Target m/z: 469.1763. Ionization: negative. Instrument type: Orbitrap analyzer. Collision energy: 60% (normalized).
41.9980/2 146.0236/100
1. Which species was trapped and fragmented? [M-H]-
2. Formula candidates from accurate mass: C26H28F2N2O2S (-0.8 ppm), C28H26N2O5 (-1.3 ppm), C18H35ClF4N2OS2 (+4.3 ppm), C13H25ClF6N10 (-4.4 ppm); 137 CHNOPSFCl formulas within 5 ppm
3. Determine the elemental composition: C28H26N2O5
4. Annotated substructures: ester, amide, imide, benzene ring
5. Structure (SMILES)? C(CCC)OC(=O)c1ccc(NC(=O)C(Cc2ccccc2)N2C(=O)c3ccccc3C2=O)cc1
